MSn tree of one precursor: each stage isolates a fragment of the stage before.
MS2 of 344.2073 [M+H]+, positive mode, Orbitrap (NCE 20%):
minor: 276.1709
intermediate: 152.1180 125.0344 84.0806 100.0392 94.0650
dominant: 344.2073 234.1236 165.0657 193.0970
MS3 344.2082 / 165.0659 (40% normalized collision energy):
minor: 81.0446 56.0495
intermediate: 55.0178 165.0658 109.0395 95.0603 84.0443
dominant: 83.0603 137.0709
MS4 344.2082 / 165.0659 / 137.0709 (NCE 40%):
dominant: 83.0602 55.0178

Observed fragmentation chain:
C18H26N5O2+, minus C10H17N3 gives C8H9N2O2+, minus CO gives C7H9N2O+
formula: C18H25N5O2
smiles: O=C(CCc1nc(C2CCCC2)no1)N1CCC(n2cccn2)CC1
